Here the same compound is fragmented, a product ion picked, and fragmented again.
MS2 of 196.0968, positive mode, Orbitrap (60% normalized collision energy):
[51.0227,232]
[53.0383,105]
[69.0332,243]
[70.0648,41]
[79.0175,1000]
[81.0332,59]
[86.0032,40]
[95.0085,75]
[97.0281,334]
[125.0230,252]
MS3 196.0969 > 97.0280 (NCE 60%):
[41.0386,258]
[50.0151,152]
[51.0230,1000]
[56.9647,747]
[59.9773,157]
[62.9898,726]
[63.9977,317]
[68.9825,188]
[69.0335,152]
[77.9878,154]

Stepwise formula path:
C10H14NO3+ -(C5H9NO)-> C5H5O2+
{"adduct": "[M+H]+", "formula": "C10H13NO3", "smiles": "c1cc(C(=O)O)oc1CN1CCCC1"}
